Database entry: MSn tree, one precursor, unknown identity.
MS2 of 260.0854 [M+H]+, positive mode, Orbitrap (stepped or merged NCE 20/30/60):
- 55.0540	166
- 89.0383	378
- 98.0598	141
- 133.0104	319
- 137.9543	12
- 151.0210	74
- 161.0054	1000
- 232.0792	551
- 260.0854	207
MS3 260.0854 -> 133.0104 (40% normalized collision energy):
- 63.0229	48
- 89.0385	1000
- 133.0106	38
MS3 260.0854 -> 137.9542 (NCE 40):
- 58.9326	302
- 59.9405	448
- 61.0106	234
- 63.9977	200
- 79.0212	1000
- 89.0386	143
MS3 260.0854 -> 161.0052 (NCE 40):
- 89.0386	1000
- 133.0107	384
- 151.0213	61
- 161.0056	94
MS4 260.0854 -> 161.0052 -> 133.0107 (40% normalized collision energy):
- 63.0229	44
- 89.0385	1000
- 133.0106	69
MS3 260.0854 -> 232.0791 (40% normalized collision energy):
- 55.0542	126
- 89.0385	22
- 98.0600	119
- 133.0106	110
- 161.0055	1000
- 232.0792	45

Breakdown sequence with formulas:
C13H14N3OS+ -(N2)-> C13H14NOS+
1. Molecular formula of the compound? C13H13N3OS
2. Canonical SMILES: O=C(c1ccc(-c2csnn2)cc1)N1CCCC1
